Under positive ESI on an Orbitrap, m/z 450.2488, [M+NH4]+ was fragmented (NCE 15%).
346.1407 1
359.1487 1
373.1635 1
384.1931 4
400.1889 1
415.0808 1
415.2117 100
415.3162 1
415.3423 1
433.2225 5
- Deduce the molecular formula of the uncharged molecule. C24H32O7
- Which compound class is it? Tannins / Hydrolyzable tannins
- State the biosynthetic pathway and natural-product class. Shikimates and Phenylpropanoids / Lignans / Dibenzocyclooctadienes lignans
- Identify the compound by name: Schisandrin
- SMILES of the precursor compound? COc1cc2c(c(OC)c1OC)-c1c(cc(OC)c(OC)c1OC)CC(C)(O)C(C)C2
